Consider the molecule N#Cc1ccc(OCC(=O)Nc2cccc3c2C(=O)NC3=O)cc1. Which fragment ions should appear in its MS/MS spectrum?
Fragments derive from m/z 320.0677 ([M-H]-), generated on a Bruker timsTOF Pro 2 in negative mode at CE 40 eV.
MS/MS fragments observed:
minor (up to 5%): 90.0357 [C6H4N-]
moderate (5 to 30%): 201.0314 [C10H5N2O3-]
major (over 30%): 118.0300 [C7H4NO-] / 161.0359 [C8H5N2O2-] / 171.0197 [C9H3N2O2-] / 173.0356 [C9H5N2O2-]
Collision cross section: 176.1
